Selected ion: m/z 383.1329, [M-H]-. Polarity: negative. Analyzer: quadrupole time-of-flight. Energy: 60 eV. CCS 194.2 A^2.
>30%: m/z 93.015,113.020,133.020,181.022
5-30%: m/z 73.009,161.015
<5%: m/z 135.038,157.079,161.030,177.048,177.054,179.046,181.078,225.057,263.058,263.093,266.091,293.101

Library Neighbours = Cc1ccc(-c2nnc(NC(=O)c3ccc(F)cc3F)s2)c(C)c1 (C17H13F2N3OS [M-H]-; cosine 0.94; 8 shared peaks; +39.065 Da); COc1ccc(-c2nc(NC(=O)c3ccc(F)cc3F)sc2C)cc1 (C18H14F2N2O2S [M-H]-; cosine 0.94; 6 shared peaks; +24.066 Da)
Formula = C20H18F2N4O2
Fragments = 181.022 C8H3F2N2O-; 161.015 C8H2FN2O-; 133.020 C7H2FN2-; 113.020 C6H3F2-
Groups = amide; tertiary amine; benzene ring; aryl fluoride
Smiles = CC(=O)Nc1cccc2c1CCN(Cc1noc(-c3ccc(F)cc3F)n1)C2
